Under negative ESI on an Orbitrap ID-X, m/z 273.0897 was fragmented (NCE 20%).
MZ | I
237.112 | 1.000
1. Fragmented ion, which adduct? [M+Cl]-
2. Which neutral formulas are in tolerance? C11H20F2OS (0.0 ppm), C13H18O4 (-0.9 ppm), C8H19ClN4O2 (+2.7 ppm), C7H19N4O3P (+3.5 ppm), C14H19FS (+4.8 ppm); 6 CHNOPSFCl formulas within 5 ppm
3. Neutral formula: C13H18O4
4. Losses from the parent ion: ClH (hydrogen chloride) to 237.112
5. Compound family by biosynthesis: Polyketides / Phloroglucinols
6. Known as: Deoxyphomalone
7. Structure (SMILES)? CCCC(=O)c1c(OC)cc(O)c(CC)c1O
8. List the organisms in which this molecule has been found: Leptosphaeria etheridgei
